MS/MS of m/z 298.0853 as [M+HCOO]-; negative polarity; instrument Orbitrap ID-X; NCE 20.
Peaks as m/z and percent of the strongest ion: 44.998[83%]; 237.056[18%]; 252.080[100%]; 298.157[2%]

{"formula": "C13H16ClNO2", "precursor_ion": "C14H17ClNO4-", "smiles": "COc1ccc(NC(=O)C2CC2(C)C)cc1Cl"}
